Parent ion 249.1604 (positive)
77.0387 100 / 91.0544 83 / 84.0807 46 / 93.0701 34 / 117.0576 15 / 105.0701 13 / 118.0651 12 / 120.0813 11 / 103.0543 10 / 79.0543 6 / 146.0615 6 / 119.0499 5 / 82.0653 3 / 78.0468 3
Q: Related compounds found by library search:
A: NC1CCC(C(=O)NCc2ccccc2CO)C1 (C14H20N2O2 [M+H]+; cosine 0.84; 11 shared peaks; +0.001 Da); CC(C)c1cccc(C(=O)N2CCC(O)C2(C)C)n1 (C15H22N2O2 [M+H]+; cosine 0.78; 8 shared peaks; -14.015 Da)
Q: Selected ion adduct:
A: [M+H]+
Q: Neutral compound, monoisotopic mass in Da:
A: 248.1525
Q: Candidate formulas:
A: C7H20N8S (-0.2 ppm), C14H20N2O2 (+2.6 ppm), C7H17FN8O (+8.8 ppm); 7 CHNOPSFCl formulas within 10 ppm
Q: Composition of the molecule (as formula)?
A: C14H20N2O2
Q: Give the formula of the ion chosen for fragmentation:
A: C14H21N2O2+
Q: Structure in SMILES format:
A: O=C(NCc1ccccc1CO)C1CCCNC1
Q: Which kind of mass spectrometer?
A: Bruker timsTOF Pro 2
Q: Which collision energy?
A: 60 eV
Q: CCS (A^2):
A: 159.7
